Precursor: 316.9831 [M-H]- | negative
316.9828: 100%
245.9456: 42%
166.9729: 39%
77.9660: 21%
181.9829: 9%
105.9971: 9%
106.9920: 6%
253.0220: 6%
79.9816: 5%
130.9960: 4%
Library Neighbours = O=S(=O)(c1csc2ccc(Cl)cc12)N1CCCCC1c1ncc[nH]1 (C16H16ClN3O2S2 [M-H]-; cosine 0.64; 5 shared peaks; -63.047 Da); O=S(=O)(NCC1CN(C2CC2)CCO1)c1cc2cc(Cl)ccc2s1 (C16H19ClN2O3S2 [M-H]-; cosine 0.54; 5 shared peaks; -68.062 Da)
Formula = C11H11ClN2O3S2
Fragments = 245.9456 C8H5ClNO2S2-; 166.9729 C8H4ClS-; 77.9660 NO2S-
Smiles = c1(S(=O)(=O)NCCC(N)=O)cc2cc(Cl)ccc2s1
Name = 3-(5-chloro-1-benzothiophene-2-sulfonamido)propanamide
Instrument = Bruker timsTOF Pro 2
Collision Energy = 20/40/60 eV combined
Ccs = 168.8
